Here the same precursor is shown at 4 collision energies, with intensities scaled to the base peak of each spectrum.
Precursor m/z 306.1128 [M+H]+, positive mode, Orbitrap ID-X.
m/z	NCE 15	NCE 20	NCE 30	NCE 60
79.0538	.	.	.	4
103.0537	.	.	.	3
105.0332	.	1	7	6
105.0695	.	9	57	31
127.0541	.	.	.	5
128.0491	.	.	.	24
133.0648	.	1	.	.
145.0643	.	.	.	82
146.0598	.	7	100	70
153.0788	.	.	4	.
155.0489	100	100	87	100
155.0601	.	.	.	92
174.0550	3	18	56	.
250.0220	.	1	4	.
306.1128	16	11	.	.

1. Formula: C19H15NO3
2. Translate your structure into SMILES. CC(=O)Nc1ccc(OC(=O)c2cccc3ccccc23)cc1
3. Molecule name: 4-(acetylamino)phenyl 1-naphthoate
